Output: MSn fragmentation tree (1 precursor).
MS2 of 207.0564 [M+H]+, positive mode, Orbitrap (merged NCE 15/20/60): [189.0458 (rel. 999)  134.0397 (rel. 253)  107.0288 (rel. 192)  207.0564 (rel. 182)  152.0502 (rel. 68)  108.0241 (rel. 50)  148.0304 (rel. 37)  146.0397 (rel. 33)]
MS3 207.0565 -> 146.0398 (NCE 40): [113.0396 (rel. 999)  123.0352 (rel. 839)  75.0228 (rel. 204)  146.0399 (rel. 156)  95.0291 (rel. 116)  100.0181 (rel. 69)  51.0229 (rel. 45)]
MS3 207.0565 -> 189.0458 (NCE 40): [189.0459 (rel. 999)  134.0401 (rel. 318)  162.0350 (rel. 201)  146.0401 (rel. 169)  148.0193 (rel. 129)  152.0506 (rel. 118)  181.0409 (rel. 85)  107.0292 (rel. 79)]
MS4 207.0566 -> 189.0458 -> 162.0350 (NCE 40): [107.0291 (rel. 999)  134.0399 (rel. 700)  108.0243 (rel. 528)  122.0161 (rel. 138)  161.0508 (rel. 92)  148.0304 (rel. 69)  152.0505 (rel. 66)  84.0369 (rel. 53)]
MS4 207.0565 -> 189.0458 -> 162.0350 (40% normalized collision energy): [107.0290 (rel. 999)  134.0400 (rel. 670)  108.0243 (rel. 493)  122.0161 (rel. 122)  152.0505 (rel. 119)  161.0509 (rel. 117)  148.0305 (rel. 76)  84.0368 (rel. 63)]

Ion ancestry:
C10H8FN2O2+ -(CH3NO2)-> C9H5FN+
C10H8FN2O2+ -(H2O)-> C10H6FN2O+ -(CHN)-> C9H5FNO+
C10H8FN2O2+ -(H2O)-> C10H6FN2O+ -(CHN)-> C9H5FNO+
Molecular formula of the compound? C10H7FN2O2
SMILES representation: O=C(O)c1cc(F)ccc1-n1cccn1
Identity: 5-FLUORO-2-(1H-PYRAZOL-1-YL)BENZOIC ACID
